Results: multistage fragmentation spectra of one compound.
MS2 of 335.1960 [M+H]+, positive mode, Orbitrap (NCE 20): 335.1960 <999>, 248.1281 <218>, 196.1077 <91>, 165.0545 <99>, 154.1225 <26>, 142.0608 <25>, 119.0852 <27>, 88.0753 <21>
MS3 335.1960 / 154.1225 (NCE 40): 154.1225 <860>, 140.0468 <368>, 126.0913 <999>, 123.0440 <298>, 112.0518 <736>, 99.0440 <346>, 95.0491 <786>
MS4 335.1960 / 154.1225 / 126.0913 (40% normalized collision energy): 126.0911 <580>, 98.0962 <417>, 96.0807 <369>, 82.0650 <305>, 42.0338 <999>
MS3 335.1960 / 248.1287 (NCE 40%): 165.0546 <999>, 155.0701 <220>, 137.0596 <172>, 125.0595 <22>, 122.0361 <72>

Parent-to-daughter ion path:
C18H27N2O4+, minus C9H11NO3 gives C9H16NO+, minus C2H4 gives C7H12NO+
C18H27N2O4+, minus C4H9NO gives C14H18NO3+
{"formula": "C18H26N2O4", "smiles": "COc1cc(OC)cc(C(=O)NCC2(N3CCOCC3)CCC2)c1"}
